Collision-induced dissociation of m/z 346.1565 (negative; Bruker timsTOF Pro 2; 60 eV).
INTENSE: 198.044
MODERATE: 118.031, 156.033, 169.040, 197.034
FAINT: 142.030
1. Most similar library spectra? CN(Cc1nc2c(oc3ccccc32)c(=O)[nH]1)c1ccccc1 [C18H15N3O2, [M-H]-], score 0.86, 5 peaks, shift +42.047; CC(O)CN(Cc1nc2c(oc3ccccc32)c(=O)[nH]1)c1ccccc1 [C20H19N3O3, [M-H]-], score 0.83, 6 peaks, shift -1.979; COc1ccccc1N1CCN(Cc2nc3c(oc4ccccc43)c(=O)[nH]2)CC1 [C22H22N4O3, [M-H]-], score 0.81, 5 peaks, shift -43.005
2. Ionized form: [M-H]-
3. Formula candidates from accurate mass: C15H26ClF4NO (-0.4 ppm), C21H21N3O2 (+1.2 ppm), C11H27F2N5OS2 (+3.7 ppm), C13H26ClN7S (-6.1 ppm); 51 CHNOPSFCl formulas within 10 ppm
4. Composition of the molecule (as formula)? C21H21N3O2
5. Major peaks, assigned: 198.044 C11H6N2O2-, 197.034 C11H5N2O2-, 169.040 C10H5N2O-, 156.033 C9H4N2O-
6. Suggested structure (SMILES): CC(C)C(NCc1nc2c(oc3ccccc32)c(=O)[nH]1)c1ccccc1
